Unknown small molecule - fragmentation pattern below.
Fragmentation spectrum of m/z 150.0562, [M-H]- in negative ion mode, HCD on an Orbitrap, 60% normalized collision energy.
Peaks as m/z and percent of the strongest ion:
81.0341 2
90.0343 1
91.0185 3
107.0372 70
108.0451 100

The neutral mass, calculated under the [M-H]- assumption, is 150.0562 + 1.0073 = 151.0635 Da.
Nothing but C8H9NO2 fits inside 5 ppm (+1.0 ppm off, RDBE 5).
Proposed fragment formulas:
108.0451 C6H6NO-, loss of ketene (C2H2O)
107.0372 C6H5NO-, loss of C2H3O
91.0185 C6H3O-, loss of C2H5NO
Pretty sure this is 2-Acetamidophenol, C8H9NO2, SMILES Oc1ccccc1NC(C)=O.
Is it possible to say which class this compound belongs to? Benzenoids > Benzene and substituted derivatives > Anilides
